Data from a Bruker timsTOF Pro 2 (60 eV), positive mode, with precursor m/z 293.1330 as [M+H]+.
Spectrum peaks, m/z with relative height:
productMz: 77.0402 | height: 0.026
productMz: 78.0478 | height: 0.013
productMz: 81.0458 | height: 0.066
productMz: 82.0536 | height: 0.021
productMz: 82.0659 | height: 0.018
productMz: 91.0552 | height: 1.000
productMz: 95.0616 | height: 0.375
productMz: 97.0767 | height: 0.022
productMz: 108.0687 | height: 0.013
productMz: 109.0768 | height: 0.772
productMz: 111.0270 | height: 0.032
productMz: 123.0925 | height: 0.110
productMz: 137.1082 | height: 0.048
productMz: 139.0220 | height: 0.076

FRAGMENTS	139.0220 C7H7OS+, 137.1082 C8H13N2+, 123.0925 C7H11N2+, 111.0270 C6H7S+, 109.0768 C6H9N2+, 95.0616 C5H7N2+, 91.0552 C7H7+, 81.0458 C4H5N2+
FORMULA	C15H20N2O2S
RDBE	7
GROUPS	benzene ring, imidazole
SMILES	CCc1nccn1CCCS(=O)(=O)c1ccc(C)cc1
